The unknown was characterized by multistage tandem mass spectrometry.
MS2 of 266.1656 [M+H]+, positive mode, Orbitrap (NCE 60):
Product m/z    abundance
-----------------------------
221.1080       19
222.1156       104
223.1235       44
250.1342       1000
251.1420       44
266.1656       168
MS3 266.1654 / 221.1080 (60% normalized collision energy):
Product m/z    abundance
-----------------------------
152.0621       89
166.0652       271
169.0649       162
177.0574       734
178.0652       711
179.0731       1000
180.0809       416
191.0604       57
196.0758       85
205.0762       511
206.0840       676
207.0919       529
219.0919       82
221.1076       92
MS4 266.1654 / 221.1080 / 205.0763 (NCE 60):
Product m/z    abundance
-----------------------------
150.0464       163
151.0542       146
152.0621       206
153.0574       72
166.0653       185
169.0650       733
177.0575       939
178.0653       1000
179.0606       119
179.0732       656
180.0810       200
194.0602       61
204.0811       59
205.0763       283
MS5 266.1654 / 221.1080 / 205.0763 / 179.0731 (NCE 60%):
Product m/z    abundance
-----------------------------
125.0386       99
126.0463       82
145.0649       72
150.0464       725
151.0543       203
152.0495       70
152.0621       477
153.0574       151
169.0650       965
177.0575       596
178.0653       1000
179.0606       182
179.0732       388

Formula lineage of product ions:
C17H20N3+, minus C2H7N gives C15H13N2+, minus CH4 gives C14H9N2+, minus CN gives C13H9N+
FORMULA	C17H19N3
SMILES	CN(C)c1ccc2cc3ccc(N(C)C)cc3nc2c1
NAME	Acridine orange
